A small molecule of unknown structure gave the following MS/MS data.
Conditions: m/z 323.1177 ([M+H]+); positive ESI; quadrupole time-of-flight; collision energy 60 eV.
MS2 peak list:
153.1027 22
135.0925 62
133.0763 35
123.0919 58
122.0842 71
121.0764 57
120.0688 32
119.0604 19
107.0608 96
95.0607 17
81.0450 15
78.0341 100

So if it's [M+H]+, the molecule itself is 323.1177 - 1.0073 = 322.1104 Da.
Formula: C14H18N4O3S, +1.4 ppm, RDBE 8 (one of 61 candidates at 10 ppm).
Here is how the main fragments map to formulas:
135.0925 C8H11N2+, loss of C6H8N2O3S
133.0763 C8H9N2+, loss of C6H10N2O3S
123.0919 C7H11N2+, loss of C7H8N2O3S
122.0842 C7H10N2+, loss of C7H9N2O3S
121.0764 C7H9N2+, loss of C7H10N2O3S
107.0608 C6H7N2+, loss of C8H12N2O3S
78.0341 C5H4N+, loss of C9H15N3O3S
Formula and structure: C14H18N4O3S; c1cncc(S(=O)(=O)NCC2CCOC2c2nccn2C)c1
